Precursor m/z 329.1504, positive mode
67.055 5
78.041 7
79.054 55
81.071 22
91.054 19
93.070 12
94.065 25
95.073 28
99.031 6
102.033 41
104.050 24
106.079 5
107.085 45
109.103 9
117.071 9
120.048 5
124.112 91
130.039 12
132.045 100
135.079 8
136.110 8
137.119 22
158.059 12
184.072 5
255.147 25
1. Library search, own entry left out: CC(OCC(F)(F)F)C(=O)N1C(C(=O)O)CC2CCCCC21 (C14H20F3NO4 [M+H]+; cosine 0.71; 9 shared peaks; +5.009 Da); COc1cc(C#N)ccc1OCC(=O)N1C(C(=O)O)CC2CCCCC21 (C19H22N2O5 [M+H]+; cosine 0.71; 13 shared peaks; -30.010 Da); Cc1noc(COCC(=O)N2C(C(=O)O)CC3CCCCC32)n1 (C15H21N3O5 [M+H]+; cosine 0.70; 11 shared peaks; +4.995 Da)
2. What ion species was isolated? [M+H]+
3. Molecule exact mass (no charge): 328.1423
4. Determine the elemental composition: C18H20N2O4
5. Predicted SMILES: N#Cc1ccc(OCC(=O)N2C(C(=O)O)CC3CCCCC32)cc1
6. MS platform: Bruker timsTOF Pro 2
7. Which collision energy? 40 eV
8. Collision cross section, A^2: 255.2
